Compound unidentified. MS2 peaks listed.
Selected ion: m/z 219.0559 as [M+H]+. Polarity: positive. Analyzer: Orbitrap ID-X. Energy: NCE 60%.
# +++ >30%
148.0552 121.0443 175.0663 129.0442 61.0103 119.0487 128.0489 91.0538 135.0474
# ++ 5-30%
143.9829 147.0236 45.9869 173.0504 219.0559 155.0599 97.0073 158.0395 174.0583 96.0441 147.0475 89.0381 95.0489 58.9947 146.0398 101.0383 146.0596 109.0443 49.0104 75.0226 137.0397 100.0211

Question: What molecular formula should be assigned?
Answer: C11H7FN2O2
Question: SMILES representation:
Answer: O=C(O)c1ccc(-c2cncnc2)cc1F
